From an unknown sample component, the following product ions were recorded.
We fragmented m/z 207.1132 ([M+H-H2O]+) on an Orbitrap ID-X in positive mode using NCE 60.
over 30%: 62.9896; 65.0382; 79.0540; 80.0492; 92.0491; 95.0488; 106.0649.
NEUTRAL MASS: 224.1161
PRECURSOR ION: C11H15N2O2+
FRAGMENTS: 92.0491 C6H6N+; 80.0492 C5H6N+; 65.0382 C5H5+
FORMULA: C11H16N2O3
RDBE: 5
GROUPS: carboxylic acid, pyrazole
NAME: 1-ethyl-3-(oxan-4-yl)-1H-pyrazole-4-carboxylic acid
SMILES: C1CC(c2nn(CC)cc2C(=O)O)CCO1
